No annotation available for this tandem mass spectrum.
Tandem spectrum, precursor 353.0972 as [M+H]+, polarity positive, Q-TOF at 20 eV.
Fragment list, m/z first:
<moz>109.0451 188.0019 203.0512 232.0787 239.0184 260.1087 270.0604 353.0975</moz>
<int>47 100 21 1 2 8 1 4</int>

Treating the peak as [M+H]+ leaves a neutral of 353.0972 - 1.0073 = 352.0899 Da.
formula_candidates=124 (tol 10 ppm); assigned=C16H17FN2O4S; error=+1.8 ppm; rdbe=9
Formulas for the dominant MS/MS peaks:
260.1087 C15H15FNO2+, loss of CH3NO2S
203.0512 C12H8FO2+, loss of C4H10N2O2S
188.0019 C6H6NO4S+, loss of C10H12FN
109.0451 C7H6F+, loss of C9H12N2O4S; fluorobenzyl
Taken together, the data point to CNS(=O)(=O)c1cc(C(=O)N(Cc2cccc(F)c2)C2CC2)co1 (C16H17FN2O4S).
